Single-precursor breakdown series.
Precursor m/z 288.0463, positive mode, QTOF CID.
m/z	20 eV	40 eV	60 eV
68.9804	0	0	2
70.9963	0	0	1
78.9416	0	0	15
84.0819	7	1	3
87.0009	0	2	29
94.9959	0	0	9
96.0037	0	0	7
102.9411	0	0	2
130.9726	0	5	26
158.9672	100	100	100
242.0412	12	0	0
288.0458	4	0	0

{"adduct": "[M+H]+", "fragments": "242.0412 C11H13ClNOS+, 158.9672 C6H4ClOS+, 130.9726 C5H4ClS+", "formula": "C12H14ClNO3S", "smiles": "N1(C(=O)c2scc(C)c2Cl)CCCCC1C(=O)O"}
